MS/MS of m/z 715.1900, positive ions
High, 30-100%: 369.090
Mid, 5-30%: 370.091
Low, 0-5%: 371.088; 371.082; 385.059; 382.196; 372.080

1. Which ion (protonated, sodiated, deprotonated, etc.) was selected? [2M+Na]+
2. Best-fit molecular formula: C18H14N6S
3. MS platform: Bruker timsTOF Pro 2
4. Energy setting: stepped 20/40/60 eV
5. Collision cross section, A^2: 260.3
